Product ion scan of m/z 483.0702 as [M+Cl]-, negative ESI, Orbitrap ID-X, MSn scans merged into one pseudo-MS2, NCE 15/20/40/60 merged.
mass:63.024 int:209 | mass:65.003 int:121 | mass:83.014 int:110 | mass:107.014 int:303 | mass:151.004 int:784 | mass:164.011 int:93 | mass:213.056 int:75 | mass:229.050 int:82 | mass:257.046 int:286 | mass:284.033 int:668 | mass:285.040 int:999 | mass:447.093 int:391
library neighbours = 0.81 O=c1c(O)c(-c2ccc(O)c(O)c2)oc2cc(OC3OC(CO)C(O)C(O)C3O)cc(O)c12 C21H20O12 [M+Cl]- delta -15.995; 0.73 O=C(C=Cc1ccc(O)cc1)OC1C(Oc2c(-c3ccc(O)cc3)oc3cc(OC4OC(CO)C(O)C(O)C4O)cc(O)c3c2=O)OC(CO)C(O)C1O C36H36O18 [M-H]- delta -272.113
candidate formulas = C21H20O11 (+0.5 ppm), C13H15F3N10O3S (+1.5 ppm), C18H26ClF4O2PS (-1.7 ppm), C26H16N4O2S (+3.1 ppm), C15H27ClF5O3PS (-4.3 ppm); 173 CHNOPSFCl formulas within 5 ppm
formula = C21H20O11
precursor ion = C21H20ClO11-
fragments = 447.093 C21H19O11-, 285.040 C15H9O6-, 284.033 C15H8O6-, 257.046 C14H9O5-, 151.004 C7H3O4-, 107.014 C6H3O2-, 65.003 C4HO-, 63.024 C5H3-
diagnostic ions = 151.004 = flavonoid A-ring RDA ion (1,3A-)
class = Flavonoids / Flavonoid glycosides
np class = Shikimates and Phenylpropanoids > Flavonoids
groups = phenol; alcohol; glycoside; benzene ring
smiles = O=c1c(O)c(-c2ccc(O)cc2)oc2cc(OC3OC(CO)C(O)C(O)C3O)cc(O)c12
reported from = Sedum sarmentosum, Maclura pomifera, among others
